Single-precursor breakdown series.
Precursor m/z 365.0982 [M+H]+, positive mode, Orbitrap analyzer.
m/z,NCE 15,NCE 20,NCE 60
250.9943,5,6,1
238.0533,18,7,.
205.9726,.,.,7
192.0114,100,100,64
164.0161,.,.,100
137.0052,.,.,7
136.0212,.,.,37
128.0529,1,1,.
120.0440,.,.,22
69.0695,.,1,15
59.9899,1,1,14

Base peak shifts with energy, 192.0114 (C9H6NO2S+) first, then 164.0161 (C8H6NOS+) at the top of the ramp.
Question: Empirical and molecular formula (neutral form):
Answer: C17H20N2O3S2
Question: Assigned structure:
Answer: CCOC(=O)c1c(-c2ccco2)csc1NC(=S)NC1CCCC1
